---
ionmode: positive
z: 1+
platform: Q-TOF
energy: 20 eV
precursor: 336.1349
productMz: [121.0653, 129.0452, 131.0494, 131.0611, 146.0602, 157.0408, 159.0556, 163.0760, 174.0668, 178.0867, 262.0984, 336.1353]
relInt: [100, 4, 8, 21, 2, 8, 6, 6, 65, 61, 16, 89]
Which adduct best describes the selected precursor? [M+H]+
Composition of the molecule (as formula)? C19H17N3O3
Substructure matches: ester; amide; methoxy; benzene ring
Enter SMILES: C(C(=O)OC)C(NC(=O)c1cnc2ccccc2n1)c1ccccc1
